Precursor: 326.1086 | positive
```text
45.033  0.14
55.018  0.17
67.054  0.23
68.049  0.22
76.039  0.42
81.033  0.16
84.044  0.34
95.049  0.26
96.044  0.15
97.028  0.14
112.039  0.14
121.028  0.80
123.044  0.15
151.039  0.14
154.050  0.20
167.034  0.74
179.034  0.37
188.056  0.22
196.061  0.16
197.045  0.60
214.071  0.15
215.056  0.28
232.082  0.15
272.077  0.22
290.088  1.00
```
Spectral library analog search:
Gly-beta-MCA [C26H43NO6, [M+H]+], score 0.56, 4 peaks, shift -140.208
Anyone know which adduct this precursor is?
[M+H]+
Candidate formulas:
C7H15F4N5O5 (+1.2 ppm), C11H19NO10 (+1.3 ppm), C8H11F4N9O (-2.9 ppm); 28 CHNOPSFCl formulas within 5 ppm
Predicted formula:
C11H19NO10
Which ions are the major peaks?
290.088 C11H16NO8+, 197.045 C9H9O5+, 167.034 C8H7O4+, 84.044 C4H6NO+, 76.039 C2H6NO2+
Rings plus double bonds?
3
Class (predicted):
Organic oxygen compounds > Organooxygen compounds > Carbohydrates and carbohydrate conjugates
Biosynthesis-based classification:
Carbohydrates > Aminosugars and aminoglycosides > Aminosugars
Putative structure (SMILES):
C(=O)(CO)NC1C(O)CC(O)(C(=O)O)OC1C(O)C(O)CO
Give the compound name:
3,5-Dideoxy-5-((Hydroxyacetyl)amino)-D-glycero-D-galacto-2-nonulosonic Acid
MS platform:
Orbitrap ID-X
Which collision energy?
merged NCE 15/20/60
